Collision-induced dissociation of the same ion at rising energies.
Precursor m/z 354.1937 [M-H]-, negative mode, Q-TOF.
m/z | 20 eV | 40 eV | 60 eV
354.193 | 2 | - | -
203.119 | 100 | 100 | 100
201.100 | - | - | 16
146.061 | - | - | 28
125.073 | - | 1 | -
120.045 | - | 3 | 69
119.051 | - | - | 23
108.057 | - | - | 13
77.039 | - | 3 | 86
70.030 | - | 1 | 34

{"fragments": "203.119 C12H15N2O-, 146.061 C9H8NO-, 120.045 C7H6NO-, 119.051 C8H7O-, 108.057 C5H6N3-, 77.039 C6H5-, 70.030 C3H4NO-", "formula": "C19H25N5O2", "smiles": "CC(C)n1cc(NC(=O)N2CCC(NC(=O)c3ccccc3)CC2)cn1"}
